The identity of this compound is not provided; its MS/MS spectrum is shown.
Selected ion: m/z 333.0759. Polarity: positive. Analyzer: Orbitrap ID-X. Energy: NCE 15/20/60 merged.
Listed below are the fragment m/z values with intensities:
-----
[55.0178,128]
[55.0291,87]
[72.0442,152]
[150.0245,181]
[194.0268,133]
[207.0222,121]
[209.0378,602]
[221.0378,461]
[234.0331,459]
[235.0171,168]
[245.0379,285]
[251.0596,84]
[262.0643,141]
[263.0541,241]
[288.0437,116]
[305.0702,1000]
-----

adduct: [M+H]+
fragments: 245.0379 C12H9N2O2S+, 235.0171 C10H7N2O3S+, 221.0378 C10H9N2O2S+, 209.0378 C9H9N2O2S+, 150.0245 C7H6N2S+
formula: C13H12N6O3S
smiles: n1cn(CCC(=O)Nc2nc3ccc(C(=O)OC)cc3s2)nn1
